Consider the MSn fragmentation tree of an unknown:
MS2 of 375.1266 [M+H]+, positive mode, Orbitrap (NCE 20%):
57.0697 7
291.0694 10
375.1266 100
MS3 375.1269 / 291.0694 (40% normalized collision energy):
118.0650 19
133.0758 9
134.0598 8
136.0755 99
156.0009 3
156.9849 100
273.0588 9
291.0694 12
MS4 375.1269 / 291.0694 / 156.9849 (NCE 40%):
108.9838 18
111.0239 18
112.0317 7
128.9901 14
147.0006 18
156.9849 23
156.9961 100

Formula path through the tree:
C20H21ClFN2O2+, minus C5H8O gives C15H13ClFN2O+, minus C8H10N2 gives C7H3ClFO+
Neutral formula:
C20H20ClFN2O2
Proposed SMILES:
CC(C)(C)C(=O)N1CCc2ccc(NC(=O)c3ccc(F)cc3Cl)cc21
